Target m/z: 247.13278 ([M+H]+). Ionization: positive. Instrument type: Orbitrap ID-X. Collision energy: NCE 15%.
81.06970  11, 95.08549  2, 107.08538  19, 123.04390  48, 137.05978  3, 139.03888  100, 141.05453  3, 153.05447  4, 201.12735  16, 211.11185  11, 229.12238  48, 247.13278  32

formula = C15H18O3
fragments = 229.12238 C15H17O2+, 211.11185 C15H15O+, 201.12735 C14H17O+
neutral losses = H2O (water) to 229.12238, H4O2 (two waters) to 211.11185
class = Sesquiterpenoids
np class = Terpenoids / Sesquiterpenoids
name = Zederone
smiles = CC1=CCCC2(C)OC2C(=O)c2c(C)coc2C1
reported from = Curcuma zedoaria, Curcuma aromatica, among others
